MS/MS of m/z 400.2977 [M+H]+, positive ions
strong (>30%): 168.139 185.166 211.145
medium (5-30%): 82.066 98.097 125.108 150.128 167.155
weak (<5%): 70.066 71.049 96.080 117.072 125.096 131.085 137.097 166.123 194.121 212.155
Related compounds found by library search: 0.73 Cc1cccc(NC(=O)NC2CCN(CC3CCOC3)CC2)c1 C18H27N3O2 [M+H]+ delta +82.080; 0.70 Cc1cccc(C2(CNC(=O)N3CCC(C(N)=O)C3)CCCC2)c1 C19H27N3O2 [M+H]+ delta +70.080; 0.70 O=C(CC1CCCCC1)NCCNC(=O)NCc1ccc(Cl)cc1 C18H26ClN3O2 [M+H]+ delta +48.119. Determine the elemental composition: C24H37N3O2. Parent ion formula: C24H38N3O2+. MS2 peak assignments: 211.145 C11H19N2O2+; 185.166 C10H21N2O+; 168.139 C10H18NO+. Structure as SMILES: CC1(C)CCC(CNC(=O)N2CCC(C3OCCCC3N)CC2)c2ccccc21. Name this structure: 4-(3-aminooxan-2-yl)-N-[(4,4-dimethyl-1,2,3,4-tetrahydronaphthalen-1-yl)methyl]piperidine-1-carboxamide. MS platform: Bruker timsTOF Pro 2. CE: 40 eV. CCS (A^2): 192.3.
